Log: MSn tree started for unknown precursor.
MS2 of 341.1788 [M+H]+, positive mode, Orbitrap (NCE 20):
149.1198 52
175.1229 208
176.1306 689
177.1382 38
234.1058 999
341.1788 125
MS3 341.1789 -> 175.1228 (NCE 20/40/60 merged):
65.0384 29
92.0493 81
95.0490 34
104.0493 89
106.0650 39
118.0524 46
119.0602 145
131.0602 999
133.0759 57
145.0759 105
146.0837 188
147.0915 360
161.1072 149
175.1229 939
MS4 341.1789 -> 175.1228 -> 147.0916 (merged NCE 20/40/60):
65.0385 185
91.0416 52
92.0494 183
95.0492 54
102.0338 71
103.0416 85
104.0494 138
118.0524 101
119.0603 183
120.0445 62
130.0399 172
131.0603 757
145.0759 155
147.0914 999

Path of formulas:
C19H25N4S+ -(C8H10N2S)-> C11H15N2+ -(C2H4)-> C9H11N2+
formula: C19H24N4S
smiles: CCN(CC)c1ccc(C=NNC(=S)NCc2ccccc2)cc1
